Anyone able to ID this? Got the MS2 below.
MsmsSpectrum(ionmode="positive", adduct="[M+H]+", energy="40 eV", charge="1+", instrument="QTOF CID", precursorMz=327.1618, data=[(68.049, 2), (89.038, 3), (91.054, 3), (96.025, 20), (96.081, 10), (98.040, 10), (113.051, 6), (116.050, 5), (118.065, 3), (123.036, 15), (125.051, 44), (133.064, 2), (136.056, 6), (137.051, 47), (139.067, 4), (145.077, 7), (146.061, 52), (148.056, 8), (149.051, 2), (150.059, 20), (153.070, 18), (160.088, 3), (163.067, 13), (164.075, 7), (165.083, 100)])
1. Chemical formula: C18H19FN4O
2. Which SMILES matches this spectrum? COc1cc(CNC2CCN(c3ncccc3F)C2)ccc1C#N
3. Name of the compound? 4-({[1-(3-fluoropyridin-2-yl)pyrrolidin-3-yl]amino}methyl)-2-methoxybenzonitrile
